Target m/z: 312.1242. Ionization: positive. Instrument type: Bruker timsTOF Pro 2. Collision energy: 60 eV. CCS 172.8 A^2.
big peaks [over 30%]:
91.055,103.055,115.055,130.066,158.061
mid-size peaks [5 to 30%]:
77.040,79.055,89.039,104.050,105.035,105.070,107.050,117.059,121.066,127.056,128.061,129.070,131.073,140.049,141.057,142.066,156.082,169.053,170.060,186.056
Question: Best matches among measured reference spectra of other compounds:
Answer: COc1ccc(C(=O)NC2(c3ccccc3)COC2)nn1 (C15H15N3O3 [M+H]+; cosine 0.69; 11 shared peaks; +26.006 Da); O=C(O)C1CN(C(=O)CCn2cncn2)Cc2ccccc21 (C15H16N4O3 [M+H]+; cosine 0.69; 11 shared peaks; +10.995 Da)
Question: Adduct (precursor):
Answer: [M+H]+
Question: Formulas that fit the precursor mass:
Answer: C18H17NO4 (+3.7 ppm), C8H16ClF2N9 (-5.1 ppm), C10H19ClF5N3 (-5.9 ppm), C14H19FN3O2P (-9.5 ppm); 39 CHNOPSFCl formulas within 10 ppm
Question: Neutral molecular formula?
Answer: C18H17NO4
Question: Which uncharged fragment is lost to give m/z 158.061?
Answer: C8H10O3
Question: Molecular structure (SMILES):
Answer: Cc1cc(C(=O)OC)ccc1N1C(=O)C2C3C=CC(C3)C2C1=O
